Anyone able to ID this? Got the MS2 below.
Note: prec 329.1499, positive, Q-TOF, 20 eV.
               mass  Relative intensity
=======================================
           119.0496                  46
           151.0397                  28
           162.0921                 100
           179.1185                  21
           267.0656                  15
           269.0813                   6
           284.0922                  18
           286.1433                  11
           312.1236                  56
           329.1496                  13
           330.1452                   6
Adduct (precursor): [M+H]+. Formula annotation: C18H20N2O4. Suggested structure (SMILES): COc1cccc(C(N)=O)c1OCc1cccc(C(=O)N(C)C)c1.
